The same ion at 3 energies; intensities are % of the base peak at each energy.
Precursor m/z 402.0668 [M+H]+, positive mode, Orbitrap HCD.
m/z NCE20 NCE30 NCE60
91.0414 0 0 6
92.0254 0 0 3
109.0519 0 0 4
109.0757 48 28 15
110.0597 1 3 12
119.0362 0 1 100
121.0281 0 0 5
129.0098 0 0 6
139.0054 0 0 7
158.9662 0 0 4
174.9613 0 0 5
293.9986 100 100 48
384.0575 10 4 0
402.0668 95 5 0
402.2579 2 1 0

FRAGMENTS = 384.0575 C19H15ClN3O2S+, 293.9986 C13H9ClNO3S+, 109.0757 C6H9N2+
FORMULA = C19H16ClN3O3S
SMILES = O=C(NCc1ccccn1)c1ccc(NS(=O)(=O)c2cccc(Cl)c2)cc1
